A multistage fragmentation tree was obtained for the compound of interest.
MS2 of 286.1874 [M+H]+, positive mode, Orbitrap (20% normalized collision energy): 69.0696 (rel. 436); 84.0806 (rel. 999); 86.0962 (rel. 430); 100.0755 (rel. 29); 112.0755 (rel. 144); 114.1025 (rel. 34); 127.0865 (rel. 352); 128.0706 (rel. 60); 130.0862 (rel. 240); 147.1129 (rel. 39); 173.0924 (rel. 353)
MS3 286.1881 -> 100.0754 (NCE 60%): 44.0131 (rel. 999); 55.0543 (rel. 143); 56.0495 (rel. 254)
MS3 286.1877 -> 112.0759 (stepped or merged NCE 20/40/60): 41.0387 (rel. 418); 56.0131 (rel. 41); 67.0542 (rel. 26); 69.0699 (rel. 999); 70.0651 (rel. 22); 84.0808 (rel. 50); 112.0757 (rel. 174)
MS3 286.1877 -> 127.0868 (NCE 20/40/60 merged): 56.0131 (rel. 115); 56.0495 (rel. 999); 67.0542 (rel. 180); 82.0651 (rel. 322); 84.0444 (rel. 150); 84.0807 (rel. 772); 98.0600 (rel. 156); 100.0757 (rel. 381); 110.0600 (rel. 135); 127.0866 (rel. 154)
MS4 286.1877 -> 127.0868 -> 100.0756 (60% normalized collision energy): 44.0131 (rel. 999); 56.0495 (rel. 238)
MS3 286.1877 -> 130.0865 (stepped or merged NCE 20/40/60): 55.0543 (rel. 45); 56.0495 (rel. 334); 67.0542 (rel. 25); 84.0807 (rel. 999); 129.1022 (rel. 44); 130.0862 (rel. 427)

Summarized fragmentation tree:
C12H24N5O3+ -(C7H14N4O2)-> C5H10NO+
C12H24N5O3+ -(C6H14N4O2)-> C6H10NO+
C12H24N5O3+ -(C6H13N3O2)-> C6H11N2O+ -(CHN)-> C5H10NO+
C12H24N5O3+ -(C6H12N4O)-> C6H12NO2+
formula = C12H23N5O3
smiles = CC1(CCCNC(=O)NCCCCC(N)C(=O)O)N=N1
name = DiZPK
